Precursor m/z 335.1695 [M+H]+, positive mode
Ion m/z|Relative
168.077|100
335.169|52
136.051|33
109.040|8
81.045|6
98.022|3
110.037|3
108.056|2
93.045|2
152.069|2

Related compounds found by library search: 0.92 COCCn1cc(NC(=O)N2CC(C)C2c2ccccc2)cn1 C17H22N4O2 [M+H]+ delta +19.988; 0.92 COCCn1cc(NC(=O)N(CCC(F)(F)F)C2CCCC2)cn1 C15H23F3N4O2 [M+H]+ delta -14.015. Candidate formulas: C14H21F3N4O2 (+1.7 ppm), C19H26O3S (+5.9 ppm), C17H28F2S2 (+6.5 ppm), C14H27ClN4OS (+8.4 ppm); 38 CHNOPSFCl formulas within 10 ppm. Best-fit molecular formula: C14H21F3N4O2. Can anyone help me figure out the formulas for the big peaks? 168.077 C7H10N3O2+, 136.051 C6H6N3O+, 109.040 C5H5N2O+. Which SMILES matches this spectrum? C1(C)CCN(C(=O)Nc2cnn(CCOC)c2)C(C(F)(F)F)C1. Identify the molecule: rac-(2R,4S)-N-[1-(2-methoxyethyl)-1H-pyrazol-4-yl]-4-methyl-2-(trifluoromethyl)piperidine-1-carboxamide. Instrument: Bruker timsTOF Pro 2. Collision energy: stepped 20/40/60 eV. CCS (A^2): 179.7.
